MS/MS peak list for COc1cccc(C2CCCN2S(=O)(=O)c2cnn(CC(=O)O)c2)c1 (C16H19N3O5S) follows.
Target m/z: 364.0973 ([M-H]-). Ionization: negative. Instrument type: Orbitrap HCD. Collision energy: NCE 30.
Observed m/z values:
# Strong (>30%)
145.0076 [C4H5N2O2S-], 64.9699 [HO2S-], 117.9967 [C3H4NO2S-], 81.0455 [C4H5N2-]
# Medium (5-30%)
320.1080 [C15H18N3O3S-], 63.9621 [O2S-], 240.0699 [C11H14NO3S-], 288.0816 [C14H14N3O2S-], 147.0814 [C10H11O-], 142.9920 [C4H3N2O2S-], 143.9998 [C4H4N2O2S-], 159.0233, 133.0658 [C9H9O-]
# Weak (<5%)
95.0616
